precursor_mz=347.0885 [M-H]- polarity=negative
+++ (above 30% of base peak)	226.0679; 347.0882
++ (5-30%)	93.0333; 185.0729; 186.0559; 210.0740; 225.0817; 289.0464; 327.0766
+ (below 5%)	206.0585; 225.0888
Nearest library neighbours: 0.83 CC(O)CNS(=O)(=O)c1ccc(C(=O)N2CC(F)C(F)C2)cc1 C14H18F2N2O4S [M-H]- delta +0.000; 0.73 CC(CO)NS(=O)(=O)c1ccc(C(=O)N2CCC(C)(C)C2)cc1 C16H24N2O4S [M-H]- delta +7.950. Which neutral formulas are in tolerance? C14H18F2N2O4S (+0.7 ppm), C15H21ClO7 (-5.2 ppm), C14H19ClF2N4S (-8.4 ppm); 107 CHNOPSFCl formulas within 10 ppm. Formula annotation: C14H18F2N2O4S. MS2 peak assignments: 289.0464 C11H11F2N2O3S-, 210.0740 C11H10F2NO-. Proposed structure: C1(F)CN(C(=O)c2ccc(S(=O)(=O)NC(C)CO)cc2)CC1F. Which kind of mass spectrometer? Bruker timsTOF Pro 2. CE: 20/40/60 eV combined. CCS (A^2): 179.3.
